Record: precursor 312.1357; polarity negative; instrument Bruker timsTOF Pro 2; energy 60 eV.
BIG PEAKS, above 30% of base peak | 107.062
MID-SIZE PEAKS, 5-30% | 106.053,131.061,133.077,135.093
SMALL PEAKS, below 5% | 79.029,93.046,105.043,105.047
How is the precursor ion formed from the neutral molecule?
[M-H]-
Neutral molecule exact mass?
313.1426
Proposed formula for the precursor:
C17H18N3O3-
Top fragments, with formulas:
135.093 C8H11N2-; 133.077 C8H9N2-; 131.061 C8H7N2-; 107.062 C6H7N2-; 106.053 C6H6N2-
Which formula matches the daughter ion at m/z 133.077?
C8H9N2-
How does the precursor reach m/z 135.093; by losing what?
C9H7NO3
Determine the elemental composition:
C17H19N3O3
Rings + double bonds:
10
Which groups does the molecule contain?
carboxylic acid, amide, benzene ring, imidazole
What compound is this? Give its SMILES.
C(=O)(O)c1ccc(CNC(=O)Cc2cn3c(n2)CCCC3)cc1
Best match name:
4-[(2-{5H,6H,7H,8H-imidazo[1,2-a]pyridin-2-yl}acetamido)methyl]benzoic acid
